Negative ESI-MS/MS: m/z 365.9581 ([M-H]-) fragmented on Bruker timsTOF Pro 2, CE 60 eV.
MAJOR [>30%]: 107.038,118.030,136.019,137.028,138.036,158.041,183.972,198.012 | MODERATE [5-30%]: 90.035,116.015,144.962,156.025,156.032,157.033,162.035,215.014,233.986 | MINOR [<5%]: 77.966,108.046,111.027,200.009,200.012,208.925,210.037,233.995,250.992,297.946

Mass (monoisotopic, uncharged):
366.9648
Ion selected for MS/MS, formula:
C13H8Cl2F2NO3S-
Which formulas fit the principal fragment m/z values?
144.962 C6H3Cl2-; 138.036 C7H5FNO-; 137.028 C7H4FNO-; 118.030 C7H4NO-; 116.015 C7H2NO-; 107.038 C6H5NO-; 90.035 C6H4N-
Annotation, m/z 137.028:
C7H4FNO-
Mass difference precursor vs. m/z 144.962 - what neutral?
C7H5F2NO3S
MolecularFormula:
C13H9Cl2F2NO3S
Degree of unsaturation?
8
What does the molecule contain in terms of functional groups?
aniline nitrogen; sulfonamide; benzene ring; aryl chloride
SMILES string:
O=S(=O)(Nc1ccc(OC(F)F)cc1)c1cc(Cl)ccc1Cl
Compound:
2,5-dichloro-N-[4-(difluoromethoxy)phenyl]benzene-1-sulfonamide
